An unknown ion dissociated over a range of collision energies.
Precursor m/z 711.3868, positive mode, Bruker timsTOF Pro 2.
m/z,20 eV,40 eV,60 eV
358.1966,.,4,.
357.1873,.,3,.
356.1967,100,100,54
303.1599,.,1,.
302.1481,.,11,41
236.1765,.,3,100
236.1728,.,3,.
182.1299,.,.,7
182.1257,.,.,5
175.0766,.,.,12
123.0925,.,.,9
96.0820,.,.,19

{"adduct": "[2M+H]+", "formula": "C20H25N3O3", "smiles": "C(=O)(NC1CC(Cn2ccnc2)CC1O)c1ccccc1OCC1CC1", "name": "rac-2-(cyclopropylmethoxy)-N-[(1R,2R)-2-hydroxy-4-[(1H-imidazol-1-yl)methyl]cyclopentyl]benzamide"}
